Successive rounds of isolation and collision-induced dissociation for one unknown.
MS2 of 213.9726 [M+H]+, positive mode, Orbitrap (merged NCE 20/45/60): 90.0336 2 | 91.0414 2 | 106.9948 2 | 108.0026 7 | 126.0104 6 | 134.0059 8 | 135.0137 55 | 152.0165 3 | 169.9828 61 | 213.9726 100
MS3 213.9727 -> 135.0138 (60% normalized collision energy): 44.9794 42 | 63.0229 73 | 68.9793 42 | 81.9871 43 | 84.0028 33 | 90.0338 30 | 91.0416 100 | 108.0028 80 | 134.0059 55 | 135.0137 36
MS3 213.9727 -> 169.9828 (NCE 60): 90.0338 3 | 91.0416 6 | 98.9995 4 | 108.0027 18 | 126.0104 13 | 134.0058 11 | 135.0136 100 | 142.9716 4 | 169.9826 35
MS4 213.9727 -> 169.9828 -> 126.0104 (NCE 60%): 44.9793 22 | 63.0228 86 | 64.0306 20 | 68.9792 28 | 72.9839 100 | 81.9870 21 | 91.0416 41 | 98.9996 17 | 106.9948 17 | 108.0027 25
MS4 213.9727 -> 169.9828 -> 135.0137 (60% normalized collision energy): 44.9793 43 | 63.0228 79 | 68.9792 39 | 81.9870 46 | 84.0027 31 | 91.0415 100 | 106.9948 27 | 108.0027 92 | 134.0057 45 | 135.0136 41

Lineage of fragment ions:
C8H5ClNO2S+ -(CClO2)-> C7H5NS+
C8H5ClNO2S+ -(CO2)-> C7H5ClNS+ -(CS)-> C6H5ClN+
C8H5ClNO2S+ -(CO2)-> C7H5ClNS+ -(Cl)-> C7H5NS+
Question: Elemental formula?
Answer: C8H4ClNO2S
Question: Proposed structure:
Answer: O=C(O)c1sc2ncccc2c1Cl
Question: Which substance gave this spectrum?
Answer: 3-Chlorothieno[2,3-b]pyridine-2-carboxylic acid
